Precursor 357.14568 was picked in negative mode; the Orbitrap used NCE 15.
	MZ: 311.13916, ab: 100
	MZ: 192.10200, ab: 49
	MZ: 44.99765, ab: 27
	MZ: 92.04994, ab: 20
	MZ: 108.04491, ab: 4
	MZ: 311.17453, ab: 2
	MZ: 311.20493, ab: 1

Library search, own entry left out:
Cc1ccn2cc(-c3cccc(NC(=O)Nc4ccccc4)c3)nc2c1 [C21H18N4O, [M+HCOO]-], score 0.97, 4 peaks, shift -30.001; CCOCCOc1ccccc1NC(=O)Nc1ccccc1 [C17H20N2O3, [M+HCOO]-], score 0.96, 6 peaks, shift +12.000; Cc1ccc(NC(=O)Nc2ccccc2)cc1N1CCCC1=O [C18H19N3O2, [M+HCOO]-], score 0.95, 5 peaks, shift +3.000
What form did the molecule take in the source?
[M+HCOO]-
Formulas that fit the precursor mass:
C18H20N2O3 (+0.3 ppm), C11H26ClN4O2P (-2.3 ppm), C15H21FN2O4 (-3.4 ppm), C13H20F4N2O2 (+4.4 ppm), C15H27ClF2S (-4.9 ppm); 18 CHNOPSFCl formulas within 5 ppm
Proposed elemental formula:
C18H20N2O3
What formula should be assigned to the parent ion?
C19H21N2O5-
Anyone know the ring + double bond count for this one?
10
Predicted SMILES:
O=C(Nc1ccccc1)Nc1ccccc1OCC1CCCO1
